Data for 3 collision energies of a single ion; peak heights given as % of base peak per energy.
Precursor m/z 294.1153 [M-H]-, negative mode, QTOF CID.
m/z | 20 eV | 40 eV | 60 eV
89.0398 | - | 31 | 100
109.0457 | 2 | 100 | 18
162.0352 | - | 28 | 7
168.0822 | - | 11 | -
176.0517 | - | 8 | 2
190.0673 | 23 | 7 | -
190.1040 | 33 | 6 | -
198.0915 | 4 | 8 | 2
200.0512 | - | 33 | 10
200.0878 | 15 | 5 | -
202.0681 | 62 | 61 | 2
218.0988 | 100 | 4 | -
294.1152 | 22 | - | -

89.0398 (C7H5-) becomes the base peak at high energy, while 218.0988 (C13H13FNO-) holds that role at low energy.
1. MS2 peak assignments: 218.0988 C13H13FNO-, 202.0681 C12H9FNO-, 200.0878 C13H11FN-, 200.0512 C12H7FNO-, 190.1040 C12H13FN-, 190.0673 C11H9FNO-, 109.0457 C7H6F-, 89.0398 C7H5-
2. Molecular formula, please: C15H18FNO4
3. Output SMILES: O(C)CC1(C(=O)O)CCCN1C(=O)c1cccc(F)c1C
